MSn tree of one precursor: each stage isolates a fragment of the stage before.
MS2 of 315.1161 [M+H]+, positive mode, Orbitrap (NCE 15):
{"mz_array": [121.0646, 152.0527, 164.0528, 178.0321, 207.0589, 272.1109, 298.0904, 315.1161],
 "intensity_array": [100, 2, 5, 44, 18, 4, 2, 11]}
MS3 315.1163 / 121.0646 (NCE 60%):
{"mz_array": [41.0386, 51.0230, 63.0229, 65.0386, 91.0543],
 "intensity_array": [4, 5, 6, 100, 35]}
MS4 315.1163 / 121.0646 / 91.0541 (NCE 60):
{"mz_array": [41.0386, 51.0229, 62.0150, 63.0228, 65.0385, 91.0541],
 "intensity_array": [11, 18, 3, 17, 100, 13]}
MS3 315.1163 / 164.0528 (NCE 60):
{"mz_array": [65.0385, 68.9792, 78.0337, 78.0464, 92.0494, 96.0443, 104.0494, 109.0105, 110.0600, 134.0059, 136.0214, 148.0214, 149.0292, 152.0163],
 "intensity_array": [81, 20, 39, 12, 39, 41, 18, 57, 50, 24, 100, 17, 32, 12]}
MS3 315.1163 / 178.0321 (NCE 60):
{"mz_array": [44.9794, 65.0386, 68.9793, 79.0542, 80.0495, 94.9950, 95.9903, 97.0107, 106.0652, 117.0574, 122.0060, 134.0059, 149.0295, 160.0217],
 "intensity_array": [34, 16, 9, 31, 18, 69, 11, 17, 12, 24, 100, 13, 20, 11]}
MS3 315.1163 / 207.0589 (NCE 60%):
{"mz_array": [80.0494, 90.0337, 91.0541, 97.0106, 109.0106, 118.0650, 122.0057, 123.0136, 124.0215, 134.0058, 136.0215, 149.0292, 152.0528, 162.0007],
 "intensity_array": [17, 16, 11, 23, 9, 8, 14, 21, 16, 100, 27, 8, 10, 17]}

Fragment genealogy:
C17H19N2O2S+, minus C9H10N2OS gives C8H9O+, minus CH2O gives C7H7+
C17H19N2O2S+, minus C8H11NO gives C9H8NOS+
C17H19N2O2S+, minus C7H8O gives C10H11N2OS+
- What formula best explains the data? C17H18N2O2S
- Identify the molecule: 4-ETHYL-N-[(2-METHOXYPHENYL)METHYL]-4H-THIENO[3,2-B]PYRROLE-5-CARBOXAMIDE
- Proposed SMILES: CCn1c(C(=O)NCc2ccccc2OC)cc2sccc21
